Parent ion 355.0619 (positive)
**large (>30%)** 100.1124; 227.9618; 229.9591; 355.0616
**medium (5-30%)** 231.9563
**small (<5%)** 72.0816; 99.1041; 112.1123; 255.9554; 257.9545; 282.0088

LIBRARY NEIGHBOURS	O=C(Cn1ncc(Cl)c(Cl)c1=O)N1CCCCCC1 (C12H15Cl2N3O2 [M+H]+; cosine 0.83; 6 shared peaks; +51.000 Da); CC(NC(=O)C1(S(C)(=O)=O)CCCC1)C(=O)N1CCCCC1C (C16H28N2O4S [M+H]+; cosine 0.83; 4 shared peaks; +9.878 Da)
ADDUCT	[M+H]+
NEUTRAL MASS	354.0538
CANDIDATE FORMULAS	C12H17ClFN2O5P (-0.4 ppm), C16H16Cl2N2O3 (+2.3 ppm), C12H14ClF3N4OS (+4.9 ppm), C17H8F2N4O3 (-5.1 ppm), C21H16Cl2O (-9.0 ppm); 154 CHNOPSFCl formulas within 10 ppm
FORMULA	C16H16Cl2N2O3
PRECURSOR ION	C16H17Cl2N2O3+
GROUPS	amide, imide, benzene ring, aryl chloride
SMILES	C1(=O)c2cc(Cl)c(Cl)cc2C(=O)N1CC(=O)N(CC)CC(=C)C
INSTRUMENT	Bruker timsTOF Pro 2
COLLISION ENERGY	20 eV
CCS	178.3
